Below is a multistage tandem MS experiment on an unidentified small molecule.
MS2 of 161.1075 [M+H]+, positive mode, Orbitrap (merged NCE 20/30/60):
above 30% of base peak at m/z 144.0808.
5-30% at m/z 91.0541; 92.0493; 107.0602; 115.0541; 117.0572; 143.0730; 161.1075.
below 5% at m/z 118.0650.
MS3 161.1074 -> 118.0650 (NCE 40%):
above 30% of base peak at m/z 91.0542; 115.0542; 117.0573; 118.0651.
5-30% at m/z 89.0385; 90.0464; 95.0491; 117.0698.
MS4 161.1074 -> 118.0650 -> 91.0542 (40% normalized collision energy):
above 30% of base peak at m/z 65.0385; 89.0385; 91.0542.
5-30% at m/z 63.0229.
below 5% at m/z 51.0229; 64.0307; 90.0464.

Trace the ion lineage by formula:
C10H13N2+ -(C2H5N)-> C8H8N+ -(CHN)-> C7H7+
Q: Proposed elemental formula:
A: C10H12N2
Q: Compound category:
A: Organonitrogen compounds / Amines
Q: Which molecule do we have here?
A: Anatabine
Q: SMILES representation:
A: C1=CCC(c2cccnc2)NC1
